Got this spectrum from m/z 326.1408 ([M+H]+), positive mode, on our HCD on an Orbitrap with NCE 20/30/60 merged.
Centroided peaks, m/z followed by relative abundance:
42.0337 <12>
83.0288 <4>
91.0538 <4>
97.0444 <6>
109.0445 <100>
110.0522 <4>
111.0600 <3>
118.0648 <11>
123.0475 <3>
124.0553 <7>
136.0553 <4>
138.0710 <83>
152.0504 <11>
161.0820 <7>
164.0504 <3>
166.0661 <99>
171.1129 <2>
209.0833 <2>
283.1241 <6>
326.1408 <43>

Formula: C17H16FN5O
Smiles: n1nc(-c2ccc(C)cc2)nn1CC(=O)N(C)c1ccc(F)cc1
